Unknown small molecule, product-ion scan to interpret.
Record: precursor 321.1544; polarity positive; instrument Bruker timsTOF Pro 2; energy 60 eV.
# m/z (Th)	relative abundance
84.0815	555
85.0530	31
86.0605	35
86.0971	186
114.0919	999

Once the [M+H]+ adduct is accounted for, M = 321.1544 - 1.0073 = 320.1471 Da.
Searched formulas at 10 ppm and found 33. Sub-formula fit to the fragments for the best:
C10H20F4N4O3 -0.1 ppm, 100%
C13H19F3N4O2 +3.5 ppm, 100%
C15H20N4O4 -4.2 ppm, 100%
C11H16N10O2 +4.2 ppm, 100%
C10H20N6O6 +8.4 ppm, 100%
Equal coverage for C13H19F3N4O2 and C15H20N4O4 in the MS/MS; the formula we report is C13H19F3N4O2 (+3.5 ppm, RDBE 5).
MS2 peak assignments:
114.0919 C6H12NO+, loss of C7H8F3N3O
86.0971 C5H12N+, loss of C8H8F3N3O2
86.0605 C4H8NO+, loss of C9H12F3N3O
84.0815 C5H10N+, loss of C8H10F3N3O2
Formula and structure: C13H19F3N4O2; c1cn(CC(F)(F)F)nc1NC(=O)CC1COCCN1CC
